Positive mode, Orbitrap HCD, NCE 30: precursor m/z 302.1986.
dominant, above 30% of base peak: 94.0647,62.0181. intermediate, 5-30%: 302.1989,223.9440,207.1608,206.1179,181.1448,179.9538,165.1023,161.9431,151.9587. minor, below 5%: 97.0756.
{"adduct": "[M+H]+", "neutral_mass": "301.1903", "formula": "C16H23N5O", "rdbe": "8", "smiles": "N(C(=O)C(C)n1cccc1)c1n[nH]c(CCC2CCCC2)n1"}
